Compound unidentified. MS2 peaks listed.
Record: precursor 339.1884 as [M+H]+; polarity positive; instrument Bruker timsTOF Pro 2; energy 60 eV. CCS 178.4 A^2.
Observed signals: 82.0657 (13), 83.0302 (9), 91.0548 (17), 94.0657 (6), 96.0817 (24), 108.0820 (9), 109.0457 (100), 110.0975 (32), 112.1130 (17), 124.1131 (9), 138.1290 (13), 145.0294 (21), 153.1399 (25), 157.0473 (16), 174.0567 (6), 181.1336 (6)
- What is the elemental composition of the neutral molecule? C18H24F2N2O2
- Annotated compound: 2-[2-(difluoromethoxy)phenyl]-1-{8-methyl-2,8-diazaspiro[4.5]decan-2-yl}ethan-1-one
- Structure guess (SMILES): c1cccc(CC(=O)N2CCC3(CCN(C)CC3)C2)c1OC(F)F
